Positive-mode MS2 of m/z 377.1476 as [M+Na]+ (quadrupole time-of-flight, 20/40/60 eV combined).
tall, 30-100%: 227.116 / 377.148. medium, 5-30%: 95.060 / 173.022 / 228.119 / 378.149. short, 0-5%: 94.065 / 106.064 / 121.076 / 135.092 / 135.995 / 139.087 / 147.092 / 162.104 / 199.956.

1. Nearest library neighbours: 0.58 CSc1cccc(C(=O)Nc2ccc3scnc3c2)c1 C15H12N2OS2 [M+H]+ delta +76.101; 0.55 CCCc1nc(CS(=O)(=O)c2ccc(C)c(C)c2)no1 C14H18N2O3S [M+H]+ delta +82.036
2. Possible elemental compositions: C13H22N8O2S (-0.7 ppm), C20H22N2O4 (+1.2 ppm), C12H23F5N2O4 (+1.6 ppm); 66 CHNOPSFCl formulas within 10 ppm
3. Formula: C20H22N2O4
4. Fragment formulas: 227.116 C12H16N2NaO+, 173.022 C8H6NaO3+, 135.092 C8H11N2+
5. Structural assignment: COc1cccc(C(=O)NCc2cccc(CN3CCCC3=O)c2)c1O
